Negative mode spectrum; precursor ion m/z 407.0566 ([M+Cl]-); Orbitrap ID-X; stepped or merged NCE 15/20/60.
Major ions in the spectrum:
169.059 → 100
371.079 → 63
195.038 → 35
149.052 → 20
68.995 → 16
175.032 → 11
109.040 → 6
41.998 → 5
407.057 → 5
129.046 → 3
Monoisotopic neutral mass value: 372.0868. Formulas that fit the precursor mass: C23H11F3N2 (-0.6 ppm), C18H17N2O5P (-0.8 ppm), C15H15F3N4O2S (+1.1 ppm); 75 CHNOPSFCl formulas within 5 ppm. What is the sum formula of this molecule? C15H15F3N4O2S. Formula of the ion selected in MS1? C15H15ClF3N4O2S-. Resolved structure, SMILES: CC(NC(=O)Nc1csnc1-c1ccccc1)C(=O)NCC(F)(F)F.
